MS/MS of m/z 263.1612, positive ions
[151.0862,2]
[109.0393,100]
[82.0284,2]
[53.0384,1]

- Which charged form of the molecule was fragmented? [M+H]+
- Deduce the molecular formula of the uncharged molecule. C12H18N6O
- Identify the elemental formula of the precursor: C12H19N6O+
- Assign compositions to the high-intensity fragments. 109.0393 C5H5N2O+
- In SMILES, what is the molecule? Cc1c(C(=O)N(C)Cc2ncn[nH]2)cnn1C(C)C
- Instrument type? Orbitrap ID-X
- Collision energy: NCE 60
